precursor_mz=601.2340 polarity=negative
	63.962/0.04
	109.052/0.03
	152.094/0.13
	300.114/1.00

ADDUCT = [2M-H]-
FORMULA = C11H19N5O3S
FRAGMENTS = 300.114 C11H18N5O3S-, 152.094 C6H10N5-, 63.962 O2S-
RDBE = 5
GROUPS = sulfonamide; piperazine
SMILES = O=S(=O)(CC1CCOC1)N1CCN(c2nc[nH]n2)CC1
INSTRUMENT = Bruker timsTOF Pro 2
COLLISION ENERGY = 40 eV
CCS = 249.8
